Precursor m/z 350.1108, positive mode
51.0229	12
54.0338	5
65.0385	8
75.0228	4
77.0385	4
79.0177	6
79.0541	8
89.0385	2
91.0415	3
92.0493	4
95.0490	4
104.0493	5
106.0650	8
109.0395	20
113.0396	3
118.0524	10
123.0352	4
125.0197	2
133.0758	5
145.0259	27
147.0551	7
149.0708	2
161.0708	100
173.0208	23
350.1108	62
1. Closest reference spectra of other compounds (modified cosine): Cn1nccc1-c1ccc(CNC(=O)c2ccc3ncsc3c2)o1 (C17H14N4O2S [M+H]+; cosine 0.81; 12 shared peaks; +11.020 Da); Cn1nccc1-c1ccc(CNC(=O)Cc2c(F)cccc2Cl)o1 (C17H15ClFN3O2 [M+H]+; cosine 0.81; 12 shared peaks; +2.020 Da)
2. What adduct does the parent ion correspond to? [M+H]+
3. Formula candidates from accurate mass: C11H16FN5O7 (+0.4 ppm), C17H14F3N3O2 (-0.8 ppm), C8H16F4N7O2P (-1.1 ppm), C12H15ClF3N7 (+1.6 ppm), C12H17F6N3S (-3.5 ppm); 46 CHNOPSFCl formulas within 5 ppm
4. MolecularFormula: C17H14F3N3O2
5. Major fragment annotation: 173.0208 C8H4F3O+, 161.0708 C9H9N2O+, 145.0259 C7H4F3+, 118.0524 C7H6N2+, 51.0229 C4H3+
6. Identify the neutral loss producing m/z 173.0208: C9H11N3O
7. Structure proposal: Cn1nccc1-c1ccc(CNC(=O)c2ccccc2C(F)(F)F)o1
8. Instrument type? Orbitrap ID-X, MSn scans merged into one pseudo-MS2
9. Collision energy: merged NCE 20/40/45/60
